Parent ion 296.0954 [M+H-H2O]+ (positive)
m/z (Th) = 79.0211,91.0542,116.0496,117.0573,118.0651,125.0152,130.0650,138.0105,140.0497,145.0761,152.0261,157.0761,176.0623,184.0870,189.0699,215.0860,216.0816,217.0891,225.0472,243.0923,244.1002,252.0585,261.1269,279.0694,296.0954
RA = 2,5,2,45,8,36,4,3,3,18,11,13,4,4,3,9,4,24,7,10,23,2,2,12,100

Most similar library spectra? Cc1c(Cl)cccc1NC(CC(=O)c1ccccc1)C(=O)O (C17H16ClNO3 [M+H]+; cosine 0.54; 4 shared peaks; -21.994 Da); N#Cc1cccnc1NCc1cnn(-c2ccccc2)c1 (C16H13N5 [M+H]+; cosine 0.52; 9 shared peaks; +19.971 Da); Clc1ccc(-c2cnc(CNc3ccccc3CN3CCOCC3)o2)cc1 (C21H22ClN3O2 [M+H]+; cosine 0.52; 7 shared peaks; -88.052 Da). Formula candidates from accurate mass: C17H16ClN3O (+1.6 ppm), C12H21F2NO2S2 (+1.6 ppm), C11H20FNO6S (-2.7 ppm); 23 CHNOPSFCl formulas within 5 ppm. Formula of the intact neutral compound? C17H16ClN3O. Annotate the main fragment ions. 279.0694 C17H12ClN2+, 244.1002 C17H12N2+, 243.0923 C17H11N2+, 157.0761 C10H9N2+, 152.0261 C8H7ClN+, 145.0761 C9H9N2+, 125.0152 C7H6Cl+, 117.0573 C8H7N+. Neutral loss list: H3N (ammonia) to 279.0694. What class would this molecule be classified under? Diphenylmethanes. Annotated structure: NCC(O)(c1ccc(Cl)cc1)c1ccc(-c2cn[nH]c2)cc1. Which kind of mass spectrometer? Orbitrap ID-X. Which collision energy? stepped or merged NCE 20/45/60.
